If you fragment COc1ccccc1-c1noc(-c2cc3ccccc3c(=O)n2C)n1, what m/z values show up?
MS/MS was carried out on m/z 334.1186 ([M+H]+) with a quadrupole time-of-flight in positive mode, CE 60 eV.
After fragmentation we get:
abundant:
89.0391 [C7H5+]
less abundant:
131.0496	116.0499 [C8H6N+]	103.0548	158.0605 [C10H8NO+]	130.0656 [C9H8N+]	118.0418	143.0369 [C9H5NO+]	115.0420 [C8H5N+]
low abundance:
144.0444 [C9H6NO+]	77.0392 [C6H5+]	128.0500 [C9H6N+]	117.0339
CCS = 182.3
